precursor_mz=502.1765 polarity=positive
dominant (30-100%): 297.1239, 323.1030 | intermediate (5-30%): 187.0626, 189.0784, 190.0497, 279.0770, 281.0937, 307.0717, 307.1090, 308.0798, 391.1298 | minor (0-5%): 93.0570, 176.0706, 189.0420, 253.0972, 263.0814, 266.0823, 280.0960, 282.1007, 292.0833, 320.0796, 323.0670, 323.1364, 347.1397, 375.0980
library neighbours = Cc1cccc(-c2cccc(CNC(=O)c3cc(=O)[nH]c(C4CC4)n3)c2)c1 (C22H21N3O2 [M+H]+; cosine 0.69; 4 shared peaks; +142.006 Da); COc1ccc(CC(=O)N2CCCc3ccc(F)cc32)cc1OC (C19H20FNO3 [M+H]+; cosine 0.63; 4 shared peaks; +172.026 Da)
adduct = [M+H]+
neutral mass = 501.1700
formula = C28H24FN3O5
fragments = 323.1030 C18H15N2O4+; 307.0717 C17H11N2O4+; 297.1239 C17H17N2O3+
rdbe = 18
class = Organooxygen compounds / Ethers
smiles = COc1cc2nccc(Oc3ccc(NC(=O)C4(C(=O)Nc5ccc(F)cc5)CC4)cc3)c2cc1OC
name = Cabozantinib
instrument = Orbitrap ID-X
collision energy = NCE 60%
